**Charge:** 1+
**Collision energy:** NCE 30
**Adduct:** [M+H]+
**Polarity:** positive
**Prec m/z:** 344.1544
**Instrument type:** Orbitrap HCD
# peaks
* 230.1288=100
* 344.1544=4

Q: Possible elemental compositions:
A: C9H23ClFN9S (+0.5 ppm), C17H27ClNO2P (+1.0 ppm), C17H21N5OS (+1.3 ppm), C13H26FNO6S (+1.9 ppm); 23 CHNOPSFCl formulas within 5 ppm
Q: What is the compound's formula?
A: C17H21N5OS
Q: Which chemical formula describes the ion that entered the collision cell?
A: C17H22N5OS+
Q: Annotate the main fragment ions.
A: 230.1288 C13H16N3O+
Q: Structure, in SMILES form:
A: Cc1csc(NC(=O)C2CCCN(c3cc4c(nn3)CCC4)C2)n1
